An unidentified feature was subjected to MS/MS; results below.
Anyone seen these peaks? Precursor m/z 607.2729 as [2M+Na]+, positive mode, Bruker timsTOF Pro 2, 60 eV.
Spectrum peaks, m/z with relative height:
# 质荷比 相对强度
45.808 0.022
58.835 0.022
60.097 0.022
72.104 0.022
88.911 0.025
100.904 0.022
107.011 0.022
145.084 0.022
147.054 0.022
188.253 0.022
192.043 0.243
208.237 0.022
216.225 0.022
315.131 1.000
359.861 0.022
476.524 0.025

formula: C15H20N2O4
smiles: CC(C)Oc1ccc(C(=O)NC2CCCC2C(=O)O)cn1
